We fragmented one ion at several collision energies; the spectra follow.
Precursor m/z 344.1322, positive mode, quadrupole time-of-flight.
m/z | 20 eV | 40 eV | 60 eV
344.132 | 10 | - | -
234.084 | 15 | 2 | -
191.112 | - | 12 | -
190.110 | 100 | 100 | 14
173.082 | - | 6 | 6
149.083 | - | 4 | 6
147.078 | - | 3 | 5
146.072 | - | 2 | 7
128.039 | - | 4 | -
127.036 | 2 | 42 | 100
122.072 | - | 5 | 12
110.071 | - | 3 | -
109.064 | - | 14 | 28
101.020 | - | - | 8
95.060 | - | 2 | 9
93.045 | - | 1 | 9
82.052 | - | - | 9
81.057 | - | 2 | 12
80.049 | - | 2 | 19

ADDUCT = [M+H]+
FORMULA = C17H15F2N5O
SMILES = Cc1ccc(-n2nc(C)cc2NC(=O)Cc2cc(F)ccc2F)nn1
